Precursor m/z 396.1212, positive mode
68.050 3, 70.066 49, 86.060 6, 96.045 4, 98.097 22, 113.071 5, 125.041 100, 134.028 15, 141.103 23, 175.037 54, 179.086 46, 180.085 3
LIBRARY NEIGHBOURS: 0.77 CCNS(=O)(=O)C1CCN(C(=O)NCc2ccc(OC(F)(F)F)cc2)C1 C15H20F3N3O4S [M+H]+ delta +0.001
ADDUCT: [M+H]+
FORMULA: C15H20F3N3O4S
PRECURSOR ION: C15H21F3N3O4S+
FRAGMENTS: 175.037 C8H6F3O+, 134.028 C4H8NO2S+, 113.071 C5H9N2O+, 96.045 C5H6NO+, 86.060 C4H8NO+, 70.066 C4H8N+, 68.050 C4H6N+
SMILES: CCNS(=O)(=O)C1CCN(C(=O)NCc2ccc(OC(F)F)c(F)c2)C1
NAME: N-{[4-(difluoromethoxy)-3-fluorophenyl]methyl}-3-(ethylsulfamoyl)pyrrolidine-1-carboxamide
INSTRUMENT: Bruker timsTOF Pro 2
COLLISION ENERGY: 40 eV
CCS: 187.2
